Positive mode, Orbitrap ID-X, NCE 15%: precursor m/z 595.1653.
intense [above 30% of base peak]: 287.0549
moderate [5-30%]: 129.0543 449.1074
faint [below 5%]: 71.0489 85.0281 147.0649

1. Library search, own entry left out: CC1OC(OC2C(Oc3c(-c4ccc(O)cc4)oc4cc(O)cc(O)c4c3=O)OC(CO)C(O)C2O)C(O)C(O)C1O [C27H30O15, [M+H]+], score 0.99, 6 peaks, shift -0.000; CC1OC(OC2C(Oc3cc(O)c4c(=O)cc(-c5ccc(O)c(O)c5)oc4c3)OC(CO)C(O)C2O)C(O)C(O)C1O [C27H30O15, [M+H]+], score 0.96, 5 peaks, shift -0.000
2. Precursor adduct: [M+H]+
3. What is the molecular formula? C27H30O15
4. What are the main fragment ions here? 449.1074 C21H21O11+; 287.0549 C15H11O6+; 147.0649 C6H11O4+; 129.0543 C6H9O3+; 85.0281 C4H5O2+
5. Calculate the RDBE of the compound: 13
6. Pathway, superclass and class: Shikimates and Phenylpropanoids > Flavonoids
7. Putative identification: Kaempferol 3-robinobioside
8. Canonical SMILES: CC1OC(OCC2OC(Oc3c(-c4ccc(O)cc4)oc4cc(O)cc(O)c4c3=O)C(O)C(O)C2O)C(O)C(O)C1O
9. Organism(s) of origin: Ginkgo biloba, Camellia sinensis and 136 more
